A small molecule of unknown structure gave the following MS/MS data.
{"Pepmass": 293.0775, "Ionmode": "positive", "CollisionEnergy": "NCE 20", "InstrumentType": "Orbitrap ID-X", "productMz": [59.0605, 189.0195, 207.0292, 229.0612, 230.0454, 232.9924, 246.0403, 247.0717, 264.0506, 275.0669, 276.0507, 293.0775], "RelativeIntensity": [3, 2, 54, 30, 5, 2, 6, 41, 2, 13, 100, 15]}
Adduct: [M+H]+
Formula: C13H12N2O6
Groups: carboxylic acid, amide, phenol, primary amine, benzene ring
Name: HADA
Smiles: NC(CNC(=O)c1cc2ccc(O)cc2oc1=O)C(=O)O
